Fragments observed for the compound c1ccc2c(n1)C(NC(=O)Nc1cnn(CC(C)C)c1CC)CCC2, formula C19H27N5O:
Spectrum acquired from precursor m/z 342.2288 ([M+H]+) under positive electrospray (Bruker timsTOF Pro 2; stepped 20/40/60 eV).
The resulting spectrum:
intense [over 30%]: 132.0814; 149.1081. moderate [5 to 30%]: 117.0579; 342.2295; 175.0872; 194.1294; 168.1503; 130.0657. faint [up to 5%]: 138.0669.
Ion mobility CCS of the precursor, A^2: 187.5
